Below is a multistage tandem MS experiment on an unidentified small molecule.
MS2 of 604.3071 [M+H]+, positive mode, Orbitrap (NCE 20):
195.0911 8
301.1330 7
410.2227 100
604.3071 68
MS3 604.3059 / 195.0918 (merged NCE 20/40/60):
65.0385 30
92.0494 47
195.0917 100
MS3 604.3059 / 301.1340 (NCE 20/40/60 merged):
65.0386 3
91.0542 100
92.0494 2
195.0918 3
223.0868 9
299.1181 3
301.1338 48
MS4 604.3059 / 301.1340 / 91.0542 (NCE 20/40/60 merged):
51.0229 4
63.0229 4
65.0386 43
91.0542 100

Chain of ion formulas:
C40H38N5O+, minus C27H27N3O gives C13H11N2+
C40H38N5O+, minus C20H21N3 gives C20H17N2O+, minus C13H10N2O gives C7H7+
formula	C40H37N5O
class	Benzimidazoles / Phenylbenzimidazoles
smiles	c1ccc(Cn2c(-c3ccc(OCC(C4CCNCC4)n4c(-c5ccccc5)nc5ccccc54)cc3)nc3ccccc32)cc1
name	Deltarasin
